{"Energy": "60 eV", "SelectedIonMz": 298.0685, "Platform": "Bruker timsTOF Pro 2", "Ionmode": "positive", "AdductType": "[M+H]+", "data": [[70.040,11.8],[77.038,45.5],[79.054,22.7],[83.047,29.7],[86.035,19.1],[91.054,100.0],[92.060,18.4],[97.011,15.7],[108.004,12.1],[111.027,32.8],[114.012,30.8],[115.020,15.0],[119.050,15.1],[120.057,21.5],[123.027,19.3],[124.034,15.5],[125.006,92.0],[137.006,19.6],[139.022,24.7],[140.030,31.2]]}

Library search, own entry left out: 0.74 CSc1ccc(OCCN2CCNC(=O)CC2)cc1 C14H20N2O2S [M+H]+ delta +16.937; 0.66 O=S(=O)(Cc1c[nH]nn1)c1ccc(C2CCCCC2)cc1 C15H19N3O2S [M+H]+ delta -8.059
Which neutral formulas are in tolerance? C12H15N3O2S2 (+2.2 ppm), C7H16ClF3N3O2P (-2.9 ppm), C10H17FNO4PS (+4.1 ppm); 52 CHNOPSFCl formulas within 10 ppm
Elemental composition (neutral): C12H15N3O2S2
Structure, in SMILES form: CSc1ccc(OCCn2cnnc2S(C)=O)cc1
Library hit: 3-methanesulfinyl-4-{2-[4-(methylsulfanyl)phenoxy]ethyl}-4H-1,2,4-triazole
